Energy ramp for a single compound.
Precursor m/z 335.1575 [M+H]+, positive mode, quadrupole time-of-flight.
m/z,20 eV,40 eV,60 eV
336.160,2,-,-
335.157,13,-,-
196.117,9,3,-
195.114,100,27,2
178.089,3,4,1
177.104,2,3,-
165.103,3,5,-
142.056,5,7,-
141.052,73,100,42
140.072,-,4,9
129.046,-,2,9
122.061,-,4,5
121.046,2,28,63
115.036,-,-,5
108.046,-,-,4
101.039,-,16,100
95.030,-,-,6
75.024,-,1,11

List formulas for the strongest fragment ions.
195.114 C10H15N2O2+, 141.052 C8H7F2+
Provide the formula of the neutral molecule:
C18H20F2N2O2
Annotation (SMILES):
COc1ccc(C2OCCC2NC(C)c2ccc(F)cc2F)cn1
